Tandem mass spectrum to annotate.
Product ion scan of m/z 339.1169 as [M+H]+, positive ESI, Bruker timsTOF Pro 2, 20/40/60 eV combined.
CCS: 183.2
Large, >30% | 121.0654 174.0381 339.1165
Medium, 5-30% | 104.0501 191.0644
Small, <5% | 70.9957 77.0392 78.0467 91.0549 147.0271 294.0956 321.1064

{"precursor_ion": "C19H19N2O2S+", "fragments": "191.0644 C10H11N2S+, 174.0381 C10H8NS+, 121.0654 C8H9O+, 104.0501 C7H6N+, 77.0392 C6H5+", "diagnostic_ions": "121.0654 = methoxybenzyl, 91.0549 = benzyl/tropylium, 77.0392 = phenyl", "formula": "C19H18N2O2S", "rdbe": "12", "class": "Benzenoids > Benzene and substituted derivatives", "smiles": "COc1ccc(CC(=O)NCc2csc(-c3ccccc3)n2)cc1", "name": "2-(4-methoxyphenyl)-N-[(2-phenyl-1,3-thiazol-4-yl)methyl]acetamide"}
